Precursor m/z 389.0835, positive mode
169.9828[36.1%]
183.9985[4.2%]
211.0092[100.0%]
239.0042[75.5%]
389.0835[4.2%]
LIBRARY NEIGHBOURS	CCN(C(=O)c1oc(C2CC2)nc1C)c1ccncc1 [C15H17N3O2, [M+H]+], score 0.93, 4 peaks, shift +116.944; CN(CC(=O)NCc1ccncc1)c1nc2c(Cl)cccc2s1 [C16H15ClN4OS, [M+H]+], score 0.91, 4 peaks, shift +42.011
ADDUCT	[M+H]+
NEUTRAL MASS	388.0761
FORMULA	C18H17ClN4O2S
FRAGMENTS	239.0042 C10H8ClN2OS+; 211.0092 C9H8ClN2S+; 169.9828 C7H5ClNS+
GROUPS	amide, benzene ring, thiazole, aryl chloride
SMILES	CC(=O)Nc1ccc(NC(=O)CN(C)c2nc3c(Cl)cccc3s2)cc1
INSTRUMENT	Orbitrap ID-X
COLLISION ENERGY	NCE 20/30/60 merged
